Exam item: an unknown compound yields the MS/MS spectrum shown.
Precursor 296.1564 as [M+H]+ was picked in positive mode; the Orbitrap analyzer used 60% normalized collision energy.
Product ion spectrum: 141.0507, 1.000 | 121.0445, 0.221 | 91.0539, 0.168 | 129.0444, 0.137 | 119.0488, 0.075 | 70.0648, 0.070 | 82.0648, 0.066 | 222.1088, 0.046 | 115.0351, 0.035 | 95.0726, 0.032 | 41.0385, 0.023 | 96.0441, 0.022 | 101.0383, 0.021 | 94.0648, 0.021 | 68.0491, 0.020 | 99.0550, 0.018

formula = C15H19F2N3O
smiles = CN1C(=O)NC2CN(CCc3ccc(F)c(F)c3)CCC21
